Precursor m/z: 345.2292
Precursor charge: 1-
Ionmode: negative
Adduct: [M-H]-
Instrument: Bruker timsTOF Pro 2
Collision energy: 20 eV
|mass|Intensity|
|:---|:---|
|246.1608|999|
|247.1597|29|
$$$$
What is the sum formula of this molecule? C19H30N4O2
Peak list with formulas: 246.1608 C14H20N3O-
Rings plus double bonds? 7
Give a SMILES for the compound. Cc1ccc(CCNC(=O)C2CCCN(C(=O)NCC(C)C)C2)cn1
